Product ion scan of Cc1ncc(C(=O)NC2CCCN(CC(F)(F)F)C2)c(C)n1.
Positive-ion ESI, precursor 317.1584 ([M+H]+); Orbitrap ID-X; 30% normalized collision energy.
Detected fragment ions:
Strong (> 30 %)	135.0552 [C7H7N2O+], 137.0709 [C7H9N2O+], 166.0838 [C7H11F3N+], 317.1584 [C14H20F3N4O+]
Medium (5–30 %)	96.0443 [C5H6NO+], 183.1104 [C7H14F3N2+]
Weak (≤ 5 %)	94.0286, 111.0916 [C6H11N2+], 114.0549, 152.0681 [C6H9F3N+], 181.0947 [C7H12F3N2+], 207.0743 [C8H10F3N2O+], 218.1288 [C12H16N3O+]
